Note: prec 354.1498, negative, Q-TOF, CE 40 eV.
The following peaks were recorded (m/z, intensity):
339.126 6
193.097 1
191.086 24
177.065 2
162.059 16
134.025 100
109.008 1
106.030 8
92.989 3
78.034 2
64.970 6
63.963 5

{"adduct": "[M-H]-", "formula": "C16H25N3O4S", "smiles": "C1CCCCCN1S(=O)(=O)N(C)CC(=O)Nc1ccc(OC)cc1"}
